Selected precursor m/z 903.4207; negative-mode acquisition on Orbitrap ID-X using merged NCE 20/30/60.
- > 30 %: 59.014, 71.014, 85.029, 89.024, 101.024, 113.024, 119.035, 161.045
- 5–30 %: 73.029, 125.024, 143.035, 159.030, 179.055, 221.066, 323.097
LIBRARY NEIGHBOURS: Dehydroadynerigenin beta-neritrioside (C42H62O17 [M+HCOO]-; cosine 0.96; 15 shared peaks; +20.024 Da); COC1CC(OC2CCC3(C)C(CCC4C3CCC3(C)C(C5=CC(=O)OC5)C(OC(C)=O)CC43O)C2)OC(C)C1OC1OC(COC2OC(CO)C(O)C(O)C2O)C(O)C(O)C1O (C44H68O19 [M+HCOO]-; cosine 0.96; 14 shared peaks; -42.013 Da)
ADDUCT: [M+HCOO]-
FORMULA: C42H66O18
DIAGNOSTIC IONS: 113.024 = hexuronic-acid or hexose ring fragment, 59.014 = acetate or sugar cross-ring ion
RDBE: 10
NP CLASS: Terpenoids / Steroids / Cardenolides
SMILES: COC1C(O)C(OC2CCC3(C)C(CCC4C3CCC3(C)C(C5=CC(=O)OC5)CCC43O)C2)OC(C)C1OC1OC(COC2OC(CO)C(O)C(O)C2O)C(O)C(O)C1O
NAME: Thevetin B
MAIN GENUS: Thevetia
